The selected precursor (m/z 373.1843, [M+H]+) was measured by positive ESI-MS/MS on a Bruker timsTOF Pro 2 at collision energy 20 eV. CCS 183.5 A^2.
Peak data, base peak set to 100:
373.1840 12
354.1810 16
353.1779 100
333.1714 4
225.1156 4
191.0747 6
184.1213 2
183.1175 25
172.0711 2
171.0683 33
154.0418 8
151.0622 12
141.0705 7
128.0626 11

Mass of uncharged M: 372.1762
Formula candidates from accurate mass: C20H22F2N4O (+2.3 ppm), C13H30FN4O3PS (+2.7 ppm), C18H28O8 (-3.7 ppm), C17H35Cl2O2P (+5.0 ppm), C19H30ClFN2S (-8.6 ppm); 74 CHNOPSFCl formulas within 10 ppm
Neutral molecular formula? C20H22F2N4O
Please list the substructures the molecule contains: urea; benzene ring; pyrazole
SMILES: Cn1ncc(NC(=O)NCC(C)(C)c2ccc3ccccc3c2)c1C(F)F
